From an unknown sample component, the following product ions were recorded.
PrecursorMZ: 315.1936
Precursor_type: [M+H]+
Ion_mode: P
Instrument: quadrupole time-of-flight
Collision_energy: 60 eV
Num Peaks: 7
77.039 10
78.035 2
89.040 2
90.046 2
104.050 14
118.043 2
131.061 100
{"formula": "C16H22N6O", "smiles": "CCN(CCNC(=O)Cc1ccc(-n2cnnn2)cc1)C1CC1"}
